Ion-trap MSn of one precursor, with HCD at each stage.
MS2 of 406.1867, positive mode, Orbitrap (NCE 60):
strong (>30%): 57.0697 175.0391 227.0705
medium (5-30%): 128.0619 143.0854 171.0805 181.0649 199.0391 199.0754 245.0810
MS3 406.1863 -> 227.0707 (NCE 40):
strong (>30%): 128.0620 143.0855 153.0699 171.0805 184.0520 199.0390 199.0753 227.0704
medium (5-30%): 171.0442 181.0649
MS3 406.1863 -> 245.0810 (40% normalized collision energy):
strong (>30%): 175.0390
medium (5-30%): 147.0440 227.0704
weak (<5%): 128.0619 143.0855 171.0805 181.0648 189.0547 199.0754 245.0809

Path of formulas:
C21H28NO7+ -(C7H17NO4)-> C14H11O3+
C21H28NO7+ -(C7H15NO3)-> C14H13O4+
Which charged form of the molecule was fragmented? [M+NH4]+
Molecular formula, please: C21H24O7
Output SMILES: CCC(C)C(=O)OC1C(OC(C)=O)c2c(ccc3ccc(=O)oc23)OC1(C)C
What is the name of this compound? Visnadine
Biological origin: Ammi visnaga, Ferulopsis hystrix
